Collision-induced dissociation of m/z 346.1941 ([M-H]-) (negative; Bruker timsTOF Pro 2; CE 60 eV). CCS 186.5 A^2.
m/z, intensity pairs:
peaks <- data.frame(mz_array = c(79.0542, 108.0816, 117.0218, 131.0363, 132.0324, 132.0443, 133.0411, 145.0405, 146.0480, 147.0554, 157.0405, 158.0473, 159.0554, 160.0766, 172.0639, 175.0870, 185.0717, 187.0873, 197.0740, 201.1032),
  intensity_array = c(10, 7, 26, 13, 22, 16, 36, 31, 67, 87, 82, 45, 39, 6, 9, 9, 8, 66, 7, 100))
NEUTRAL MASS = 347.2009
PRECURSOR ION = C19H25FN3O2-
FRAGMENTS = 201.1032 C12H13N2O-, 187.0873 C11H11N2O-, 159.0554 C9H7N2O-, 158.0473 C9H6N2O-, 157.0405 C9H5N2O-, 147.0554 C8H7N2O-, 146.0480 C8H6N2O-, 133.0411 C7H5N2O-
FORMULA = C19H26FN3O2
RDBE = 8
GROUPS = amide; aniline nitrogen; benzene ring; piperidine; pyrrolidine; aryl fluoride
SMILES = CC(=O)N1CCCCC1CC(=O)Nc1c(F)cccc1N1CCCC1
